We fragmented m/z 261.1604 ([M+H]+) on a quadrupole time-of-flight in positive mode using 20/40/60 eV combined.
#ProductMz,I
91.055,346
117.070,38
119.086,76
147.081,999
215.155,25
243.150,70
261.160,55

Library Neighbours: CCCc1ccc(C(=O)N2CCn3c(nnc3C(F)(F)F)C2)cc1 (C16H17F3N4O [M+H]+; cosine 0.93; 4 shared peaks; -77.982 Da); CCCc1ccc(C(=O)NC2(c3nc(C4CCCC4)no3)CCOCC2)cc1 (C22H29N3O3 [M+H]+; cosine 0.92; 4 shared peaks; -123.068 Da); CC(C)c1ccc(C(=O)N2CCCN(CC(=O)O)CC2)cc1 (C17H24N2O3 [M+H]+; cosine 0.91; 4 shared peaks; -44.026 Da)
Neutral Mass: 260.1525
Formula: C15H20N2O2
Name: N-(2-oxopiperidin-3-yl)-4-propylbenzamide
Smiles: CCCc1ccc(C(=O)NC2CCCNC2=O)cc1
